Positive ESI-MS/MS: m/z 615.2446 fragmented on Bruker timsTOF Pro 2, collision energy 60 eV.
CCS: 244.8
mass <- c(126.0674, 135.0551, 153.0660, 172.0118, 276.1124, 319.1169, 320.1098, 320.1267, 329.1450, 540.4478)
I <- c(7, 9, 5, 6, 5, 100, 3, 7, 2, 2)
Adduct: [2M+Na]+
Neutral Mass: 296.1273
Formula: C16H16N4O2
Groups: amide, benzene ring, pyrrolidine
Smiles: NC(=O)c1nccnc1C(=O)N1CCC(c2ccccc2)C1
